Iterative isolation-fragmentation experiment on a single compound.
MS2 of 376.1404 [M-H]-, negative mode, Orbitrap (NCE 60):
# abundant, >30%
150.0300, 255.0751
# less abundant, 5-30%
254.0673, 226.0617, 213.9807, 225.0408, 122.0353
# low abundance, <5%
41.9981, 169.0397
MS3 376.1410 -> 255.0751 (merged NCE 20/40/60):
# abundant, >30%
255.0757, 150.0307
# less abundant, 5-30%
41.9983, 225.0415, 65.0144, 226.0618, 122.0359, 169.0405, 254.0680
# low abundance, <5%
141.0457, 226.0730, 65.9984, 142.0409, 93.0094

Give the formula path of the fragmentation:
C20H18N5O3- -(C8H9O)-> C12H9N5O2-
1. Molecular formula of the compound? C20H19N5O3
2. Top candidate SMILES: COc1ccc(Cn2c(=O)n(C)c(=O)c3c(Nc4ccccc4)[nH]nc32)cc1
